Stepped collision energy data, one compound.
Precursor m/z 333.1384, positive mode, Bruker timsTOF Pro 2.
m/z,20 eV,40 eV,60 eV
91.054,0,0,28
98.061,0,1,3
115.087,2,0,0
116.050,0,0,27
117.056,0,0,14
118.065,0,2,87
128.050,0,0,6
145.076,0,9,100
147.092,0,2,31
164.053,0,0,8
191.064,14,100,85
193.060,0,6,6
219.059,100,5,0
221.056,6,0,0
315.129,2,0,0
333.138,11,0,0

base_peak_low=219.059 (C11H11N2OS+); base_peak_high=145.076 (C9H9N2+)
How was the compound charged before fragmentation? [M+H]+
Top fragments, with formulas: 219.059 C11H11N2OS+; 191.064 C10H11N2S+; 147.092 C9H11N2+; 145.076 C9H9N2+; 118.065 C8H8N+; 117.056 C8H7N+; 116.050 C8H6N+
Which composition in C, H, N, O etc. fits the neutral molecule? C16H20N4O2S
Annotated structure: Cc1nc(SCC(=O)NC2CCN(C)C2=O)c(C#N)c(C)c1C
